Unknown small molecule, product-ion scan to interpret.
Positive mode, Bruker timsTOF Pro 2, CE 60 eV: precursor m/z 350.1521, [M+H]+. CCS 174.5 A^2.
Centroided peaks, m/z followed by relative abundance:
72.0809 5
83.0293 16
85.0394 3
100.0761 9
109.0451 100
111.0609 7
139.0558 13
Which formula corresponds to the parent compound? C17H20FN3O4
Identify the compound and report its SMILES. COc1ccc(F)cc1CC(=O)N1CC(C)OC(c2nnc(C)o2)C1
